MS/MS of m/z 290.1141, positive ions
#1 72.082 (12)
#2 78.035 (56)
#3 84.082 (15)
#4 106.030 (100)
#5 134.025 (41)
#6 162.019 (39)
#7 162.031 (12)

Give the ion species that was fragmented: [M+H]+
What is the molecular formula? C14H15N3O4
Fragment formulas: 162.019 C8H4NO3+, 134.025 C7H4NO2+, 106.030 C6H4NO+, 84.082 C5H10N+, 78.035 C5H4N+
Which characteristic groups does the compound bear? amide, lactam, benzene ring
Output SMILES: CCN(C(=O)c1ccc2oc(=O)[nH]c2c1)C1CCNC1=O
Instrument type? Bruker timsTOF Pro 2
CE: 60 eV
Collision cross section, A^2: 168.2
